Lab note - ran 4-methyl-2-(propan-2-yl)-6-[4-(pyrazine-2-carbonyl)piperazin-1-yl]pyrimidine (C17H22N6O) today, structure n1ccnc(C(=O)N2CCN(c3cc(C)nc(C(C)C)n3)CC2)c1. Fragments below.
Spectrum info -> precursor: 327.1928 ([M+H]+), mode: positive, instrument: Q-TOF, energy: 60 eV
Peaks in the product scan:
strong (>30%): 79.0288 [C4H3N2+]
medium (5-30%): 83.0602 [C4H7N2+] 93.0446 [C5H5N2+] 106.0402 [C5H4N3+] 107.0244 [C5H3N2O+] 109.0761 119.0609 [C7H7N2+] 121.0761 [C7H9N2+] 122.0832 [C7H10N2+] 135.0919 [C8H11N2+] 146.0716 [C8H8N3+] 150.0669 [C7H8N3O+] 162.1030 [C9H12N3+] 164.1187 [C9H14N3+] 176.0823 [C9H10N3O+] 178.1343 [C10H16N3+] 311.1613 [C16H19N6O+]
weak (<5%): 118.0532 [C7H6N2+] 151.1232
Ion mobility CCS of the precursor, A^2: 185.8
